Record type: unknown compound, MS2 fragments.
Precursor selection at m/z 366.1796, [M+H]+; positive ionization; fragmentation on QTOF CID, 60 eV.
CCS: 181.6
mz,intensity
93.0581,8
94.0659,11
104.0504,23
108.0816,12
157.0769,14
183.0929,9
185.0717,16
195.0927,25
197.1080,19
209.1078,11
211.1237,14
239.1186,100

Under [M+H]+, neutral M equals 366.1796 - 1.0073 = 365.1723 Da.
Accurate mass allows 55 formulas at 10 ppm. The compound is C19H22F3N3O (+2.3 ppm, 9 rings plus double bonds).
Can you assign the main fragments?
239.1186 C15H15N2O+, loss of C4H8F3N
209.1078 C14H13N2+, loss of C5H10F3NO
185.0717 C11H9N2O+, loss of C8H14F3N
Explained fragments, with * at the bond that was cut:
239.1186 *C(=O)c1nc(-c2ccccc2)n2c1CCCCC2
209.1078 *c1nc(-c2ccccc2)n2c1CCCCC2
Output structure CCN(CC(F)(F)F)C(=O)c1nc(-c2ccccc2)n2c1CCCCC2, formula C19H22F3N3O.
